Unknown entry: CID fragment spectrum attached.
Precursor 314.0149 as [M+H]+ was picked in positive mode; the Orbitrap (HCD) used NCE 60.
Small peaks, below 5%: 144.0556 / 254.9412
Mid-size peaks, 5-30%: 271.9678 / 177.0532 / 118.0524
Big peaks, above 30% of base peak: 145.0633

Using [M+H]+, the arithmetic 314.0149 - 1.0073 gives 313.0076 Da for M.
Allowing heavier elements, C11H12IN3 fits at +0.1 ppm (RDBE 7).
Assign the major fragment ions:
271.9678 C8H7IN3+, loss of propene (C3H6)
145.0633 C8H7N3+, loss of C3H6I
The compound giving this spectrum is 6-iodo-N-(propan-2-yl)quinazolin-4-amine, C11H12IN3, SMILES CC(C)Nc1ncnc2ccc(I)cc12.
